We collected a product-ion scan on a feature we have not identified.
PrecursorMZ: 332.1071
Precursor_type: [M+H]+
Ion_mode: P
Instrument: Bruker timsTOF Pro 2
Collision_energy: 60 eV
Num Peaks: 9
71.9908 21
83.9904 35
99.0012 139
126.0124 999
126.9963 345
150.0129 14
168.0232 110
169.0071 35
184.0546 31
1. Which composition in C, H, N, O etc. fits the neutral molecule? C16H17N3O3S
2. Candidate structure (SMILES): CC(=O)Nc1nc(C(=O)N2Cc3ccccc3OCC2C)cs1
